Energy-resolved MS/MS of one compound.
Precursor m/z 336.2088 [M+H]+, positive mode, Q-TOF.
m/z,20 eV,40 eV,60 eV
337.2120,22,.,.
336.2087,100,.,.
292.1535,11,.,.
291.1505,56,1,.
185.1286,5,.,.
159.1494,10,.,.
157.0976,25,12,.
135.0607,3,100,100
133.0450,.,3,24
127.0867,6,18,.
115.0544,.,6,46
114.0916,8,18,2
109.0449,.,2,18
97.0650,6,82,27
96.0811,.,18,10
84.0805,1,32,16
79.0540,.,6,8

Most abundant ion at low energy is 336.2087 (C18H27FN3O2+); at high energy it is 135.0607 (C9H8F+).
Formula	C18H26FN3O2
Smiles	CN(C)C1(CNC(=O)NC2CCc3ccc(F)cc32)CCOCC1
